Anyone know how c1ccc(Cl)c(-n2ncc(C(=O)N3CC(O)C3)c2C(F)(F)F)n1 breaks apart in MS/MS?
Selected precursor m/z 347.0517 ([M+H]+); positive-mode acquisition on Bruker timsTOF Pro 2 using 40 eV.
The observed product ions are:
Abundant (30-100%): 263.0135 [C11H5ClFN4O+], 243.0076, 236.0028, 231.0072 [C10H4ClN4O+], 179.0010, 111.9952
Less abundant (5-30%): 273.9996 [C10H4ClF3N3O+], 251.0140
CCS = 168.9
